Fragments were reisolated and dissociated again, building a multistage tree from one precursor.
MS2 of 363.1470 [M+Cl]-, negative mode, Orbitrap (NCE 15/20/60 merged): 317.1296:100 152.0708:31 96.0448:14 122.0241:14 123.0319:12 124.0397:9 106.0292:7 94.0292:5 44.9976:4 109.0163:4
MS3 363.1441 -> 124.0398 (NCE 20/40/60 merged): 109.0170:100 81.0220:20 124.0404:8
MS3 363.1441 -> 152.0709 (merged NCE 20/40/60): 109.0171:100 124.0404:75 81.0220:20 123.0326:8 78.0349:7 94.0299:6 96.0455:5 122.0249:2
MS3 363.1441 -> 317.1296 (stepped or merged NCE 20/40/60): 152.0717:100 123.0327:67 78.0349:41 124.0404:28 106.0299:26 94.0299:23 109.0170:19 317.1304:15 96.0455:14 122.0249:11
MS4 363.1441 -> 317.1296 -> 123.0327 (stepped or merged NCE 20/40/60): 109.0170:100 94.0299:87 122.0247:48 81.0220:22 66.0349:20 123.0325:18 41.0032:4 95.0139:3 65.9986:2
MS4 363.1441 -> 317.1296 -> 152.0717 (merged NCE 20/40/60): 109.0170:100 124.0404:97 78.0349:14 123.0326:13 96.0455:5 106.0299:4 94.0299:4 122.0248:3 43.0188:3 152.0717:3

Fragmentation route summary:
C19H24ClN2O3- -(C13H18ClNO)-> C6H6NO2-
C19H24ClN2O3- -(C11H14ClNO)-> C8H10NO2-
C19H24ClN2O3- -(H2N2O)-> C19H22ClO2-
formula	C19H24N2O3
smiles	CC(C)(C)c1ccc(C(=O)NCCCNC(=O)c2ccco2)cc1
